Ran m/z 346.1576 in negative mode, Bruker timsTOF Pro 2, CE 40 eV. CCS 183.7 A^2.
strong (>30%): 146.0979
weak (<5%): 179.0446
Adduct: [M-H]-
Neutral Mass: 347.1645
Formula: C18H22FN3O3
Fragments: 179.0446 C8H7N2O3-, 146.0979 C10H12N-
Rdbe: 9
Name: N-[2-(2-fluorophenyl)-2-methylpropyl]-2-({[(furan-2-yl)methyl]carbamoyl}amino)acetamide
Smiles: CC(C)(CNC(=O)CNC(=O)NCc1ccco1)c1ccccc1F
